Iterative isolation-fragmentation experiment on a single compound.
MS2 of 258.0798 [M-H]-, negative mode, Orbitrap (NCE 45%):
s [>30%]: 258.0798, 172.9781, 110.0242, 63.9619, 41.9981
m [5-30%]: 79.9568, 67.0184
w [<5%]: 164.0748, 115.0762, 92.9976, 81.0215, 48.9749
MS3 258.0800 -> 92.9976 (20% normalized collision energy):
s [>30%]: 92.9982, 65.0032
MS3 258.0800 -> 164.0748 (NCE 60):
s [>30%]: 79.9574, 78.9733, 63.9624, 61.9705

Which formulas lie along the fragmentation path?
C11H16NO4S- -(C6H15NO2S)-> C5HO2-
C11H16NO4S- -(C5H2O2)-> C6H14NO2S-
1. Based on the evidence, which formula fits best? C11H17NO4S
2. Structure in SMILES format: O=S(=O)(CC(CC)CC)NC(=O)c1ccco1
